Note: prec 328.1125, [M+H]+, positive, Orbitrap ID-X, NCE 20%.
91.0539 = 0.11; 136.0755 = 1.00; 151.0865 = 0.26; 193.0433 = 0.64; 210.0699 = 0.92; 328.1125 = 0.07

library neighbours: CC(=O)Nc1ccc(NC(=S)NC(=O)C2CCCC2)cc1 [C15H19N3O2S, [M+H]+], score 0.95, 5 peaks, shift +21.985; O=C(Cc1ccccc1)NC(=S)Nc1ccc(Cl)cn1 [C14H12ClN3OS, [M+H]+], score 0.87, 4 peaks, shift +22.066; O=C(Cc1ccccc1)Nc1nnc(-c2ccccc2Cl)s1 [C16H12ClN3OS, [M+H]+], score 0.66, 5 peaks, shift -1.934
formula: C17H17N3O2S
precursor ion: C17H18N3O2S+
fragments: 210.0699 C9H12N3OS+, 193.0433 C9H9N2OS+, 151.0865 C8H11N2O+, 136.0755 C8H10NO+, 91.0539 C7H7+
groups: amide, aniline nitrogen, benzene ring
smiles: CC(=O)Nc1cccc(NC(=S)NC(=O)Cc2ccccc2)c1
